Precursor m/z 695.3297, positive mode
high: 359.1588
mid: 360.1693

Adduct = [2M+Na]+
Formula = C18H20N6O
Instrument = Bruker timsTOF Pro 2
Collision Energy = 40 eV
Ccs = 263.1
